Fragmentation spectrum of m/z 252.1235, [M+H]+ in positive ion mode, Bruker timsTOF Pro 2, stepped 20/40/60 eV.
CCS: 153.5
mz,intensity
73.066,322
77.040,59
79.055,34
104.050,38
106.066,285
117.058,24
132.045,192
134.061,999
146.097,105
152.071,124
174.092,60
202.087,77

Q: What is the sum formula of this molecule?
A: C13H17NO4
Q: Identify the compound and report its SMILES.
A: CCC(OC)C(=O)Nc1ccccc1CC(=O)O
